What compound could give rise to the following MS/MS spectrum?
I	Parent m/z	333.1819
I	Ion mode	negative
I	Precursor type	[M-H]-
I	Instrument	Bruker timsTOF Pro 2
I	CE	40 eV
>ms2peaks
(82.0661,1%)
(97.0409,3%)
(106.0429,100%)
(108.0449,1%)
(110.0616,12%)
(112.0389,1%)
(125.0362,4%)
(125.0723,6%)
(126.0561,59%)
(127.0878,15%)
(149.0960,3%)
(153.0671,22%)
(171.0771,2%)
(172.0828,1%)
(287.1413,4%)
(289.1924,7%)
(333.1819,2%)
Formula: C18H26N2O4
Smiles: CC(C)Oc1ccc(CCNC(=O)CN2CCCC2C(=O)O)cc1
Name: 1-[({2-[4-(propan-2-yloxy)phenyl]ethyl}carbamoyl)methyl]pyrrolidine-2-carboxylic acid
